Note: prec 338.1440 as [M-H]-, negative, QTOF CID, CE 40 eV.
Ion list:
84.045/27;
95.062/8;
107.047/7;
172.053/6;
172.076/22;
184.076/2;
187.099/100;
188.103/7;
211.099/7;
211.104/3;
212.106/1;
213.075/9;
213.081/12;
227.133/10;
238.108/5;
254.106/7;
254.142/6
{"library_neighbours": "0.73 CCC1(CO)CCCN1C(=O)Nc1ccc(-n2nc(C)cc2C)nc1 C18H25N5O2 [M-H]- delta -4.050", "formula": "C15H19F2N5O2", "fragments": "254.142 C14H16N5-, 238.108 C13H12N5-, 187.099 C10H11N4-, 95.062 C5H7N2-, 84.045 C4H6NO-", "groups": "alcohol; urea; pyridine; pyrazole", "smiles": "Cc1cc(C)n(-c2ccc(NC(=O)N(CCO)CC(F)F)cn2)n1", "name": "3-(2,2-difluoroethyl)-1-[6-(3,5-dimethyl-1H-pyrazol-1-yl)pyridin-3-yl]-3-(2-hydroxyethyl)urea"}
